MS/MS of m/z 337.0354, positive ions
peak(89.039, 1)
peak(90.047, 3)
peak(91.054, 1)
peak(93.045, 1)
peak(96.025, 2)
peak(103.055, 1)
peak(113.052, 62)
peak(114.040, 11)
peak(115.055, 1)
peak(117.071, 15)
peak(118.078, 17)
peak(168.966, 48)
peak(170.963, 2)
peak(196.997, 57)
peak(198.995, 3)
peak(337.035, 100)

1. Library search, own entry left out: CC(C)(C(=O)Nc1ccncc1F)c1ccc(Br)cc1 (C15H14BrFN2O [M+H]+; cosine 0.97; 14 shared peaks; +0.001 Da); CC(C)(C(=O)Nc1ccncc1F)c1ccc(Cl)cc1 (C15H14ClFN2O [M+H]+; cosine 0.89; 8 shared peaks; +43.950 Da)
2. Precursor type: [M+H]+
3. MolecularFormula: C15H14BrFN2O
4. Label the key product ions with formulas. 118.078 C9H10+, 113.052 C5H6FN2+
5. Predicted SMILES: CC(C)(C(=O)Nc1ccncc1F)c1cccc(Br)c1
6. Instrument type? Bruker timsTOF Pro 2
7. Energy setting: stepped 20/40/60 eV
8. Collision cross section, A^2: 172.2
